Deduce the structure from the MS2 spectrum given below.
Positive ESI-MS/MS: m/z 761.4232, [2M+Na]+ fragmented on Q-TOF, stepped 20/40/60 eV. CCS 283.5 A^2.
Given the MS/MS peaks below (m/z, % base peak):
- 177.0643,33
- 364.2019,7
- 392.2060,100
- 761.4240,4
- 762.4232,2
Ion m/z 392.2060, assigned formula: C20H27N5NaO2+. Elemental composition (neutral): C20H27N5O2. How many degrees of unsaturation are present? 10. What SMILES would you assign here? CN(C)C(=O)Cn1cc(C(=O)N2CCc3ccc(C(C)(C)C)cc3C2)nn1. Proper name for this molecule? 2-[4-(7-tert-butyl-1,2,3,4-tetrahydroisoquinoline-2-carbonyl)-1H-1,2,3-triazol-1-yl]-N,N-dimethylacetamide.
